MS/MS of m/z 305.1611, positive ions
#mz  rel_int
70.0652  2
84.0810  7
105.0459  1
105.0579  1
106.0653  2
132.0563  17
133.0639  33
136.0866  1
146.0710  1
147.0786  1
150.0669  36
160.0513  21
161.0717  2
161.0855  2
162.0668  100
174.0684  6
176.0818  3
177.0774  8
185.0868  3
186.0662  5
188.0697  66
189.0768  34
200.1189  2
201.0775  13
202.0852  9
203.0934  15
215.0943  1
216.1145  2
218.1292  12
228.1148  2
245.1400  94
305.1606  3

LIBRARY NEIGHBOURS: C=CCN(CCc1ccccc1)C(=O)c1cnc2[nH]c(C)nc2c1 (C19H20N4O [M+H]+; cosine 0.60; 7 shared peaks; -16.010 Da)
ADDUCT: [M+H]+
CANDIDATE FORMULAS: C15H20N4O3 (+0.9 ppm), C11H24F3N2O2P (+3.5 ppm), C10H20F4N4O2 (+5.2 ppm); 21 CHNOPSFCl formulas within 10 ppm
FORMULA: C15H20N4O3
FRAGMENTS: 203.0934 C10H11N4O+; 177.0774 C8H9N4O+; 162.0668 C8H8N3O+; 160.0513 C8H6N3O+; 132.0563 C7H6N3+
SMILES: COC(=O)C(CC(C)C)NC(=O)c1cnc2n[nH]c(C)c2c1
INSTRUMENT: Bruker timsTOF Pro 2
COLLISION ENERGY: 40 eV
CCS: 181.9
